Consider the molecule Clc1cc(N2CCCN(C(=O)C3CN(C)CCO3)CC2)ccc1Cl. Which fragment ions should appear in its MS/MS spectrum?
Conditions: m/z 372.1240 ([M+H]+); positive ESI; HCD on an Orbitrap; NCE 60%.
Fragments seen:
(100.076, 100.0) [C5H10NO+]  (72.081, 20.6) [C4H10N+]  (70.065, 52.9) [C4H8N+]  (58.065, 3.4) [C3H8N+]  (44.050, 5.9) [C2H6N+]  (42.034, 4.5) [C2H4N+]
